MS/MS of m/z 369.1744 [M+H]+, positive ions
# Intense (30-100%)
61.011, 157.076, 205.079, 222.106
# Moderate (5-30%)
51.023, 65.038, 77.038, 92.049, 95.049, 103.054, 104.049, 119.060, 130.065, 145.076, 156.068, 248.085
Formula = C20H24N4OS
Fragments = 248.085 C12H14N3OS+; 222.106 C11H16N3S+; 205.079 C11H13N2S+; 157.076 C10H9N2+; 145.076 C9H9N2+; 119.060 C7H7N2+; 77.038 C6H5+; 61.011 C2H5S+
Diagnostic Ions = 77.038 = phenyl
Smiles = CSCCC(NC(=O)NCCc1ccccc1)c1nc2ccccc2[nH]1
Instrument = Orbitrap ID-X, MSn scans merged into one pseudo-MS2
Collision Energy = NCE 20/30/40/60 merged
